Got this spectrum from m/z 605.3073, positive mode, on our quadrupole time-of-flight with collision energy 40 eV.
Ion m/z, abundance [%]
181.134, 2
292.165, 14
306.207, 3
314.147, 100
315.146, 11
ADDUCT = [2M+Na]+
NEUTRAL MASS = 291.1583
FORMULA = C15H21N3O3
FRAGMENTS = 314.147 C15H21N3NaO3+
SMILES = CCC1CCC2(CC1)NC(=O)N(Cc1cc(C)on1)C2=O
